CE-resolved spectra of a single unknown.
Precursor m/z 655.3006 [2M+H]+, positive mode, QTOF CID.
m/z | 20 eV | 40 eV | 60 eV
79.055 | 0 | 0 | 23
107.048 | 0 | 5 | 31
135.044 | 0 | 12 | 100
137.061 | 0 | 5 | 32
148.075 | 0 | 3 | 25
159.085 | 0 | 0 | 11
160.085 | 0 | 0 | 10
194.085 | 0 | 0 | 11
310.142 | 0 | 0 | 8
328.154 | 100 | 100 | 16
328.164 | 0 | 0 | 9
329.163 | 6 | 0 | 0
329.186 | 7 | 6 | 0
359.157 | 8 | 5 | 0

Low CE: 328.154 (C19H22NO4+) most intense. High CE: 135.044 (C8H7O2+) most intense.
Key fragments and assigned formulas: 328.154 C19H22NO4+; 148.075 C9H10NO+; 137.061 C8H9O2+; 135.044 C8H7O2+; 107.048 C7H7O+; 79.055 C6H7+
Candidate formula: C19H21NO4
Best-matching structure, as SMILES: COc1cccc(C2CC(O)CN2C(=O)c2ccoc2C2CC2)c1
What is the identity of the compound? 1-(2-cyclopropylfuran-3-carbonyl)-5-(3-methoxyphenyl)pyrrolidin-3-ol
